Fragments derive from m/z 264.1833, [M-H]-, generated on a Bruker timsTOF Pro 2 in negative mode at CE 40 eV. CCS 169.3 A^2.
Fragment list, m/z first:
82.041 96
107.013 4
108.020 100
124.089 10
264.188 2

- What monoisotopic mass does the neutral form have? 265.1903
- Assign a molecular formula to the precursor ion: C13H22N5O-
- Top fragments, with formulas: 124.089 C6H10N3-, 108.020 C4H2N3O-, 107.013 C4HN3O-, 82.041 C3H4N3-
- m/z 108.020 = C4H2N3O-
- Seeing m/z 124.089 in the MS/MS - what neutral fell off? C7H12N2O
- What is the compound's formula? C13H23N5O
- What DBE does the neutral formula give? 5
- Which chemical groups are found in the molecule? tertiary amine, urea, piperazine, pyrazole
- Substance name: 2,4-dimethyl-N-[1-(propan-2-yl)-1H-pyrazol-5-yl]piperazine-1-carboxamide
- Which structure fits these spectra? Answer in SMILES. CC1CN(C)CCN1C(=O)Nc1ccnn1C(C)C
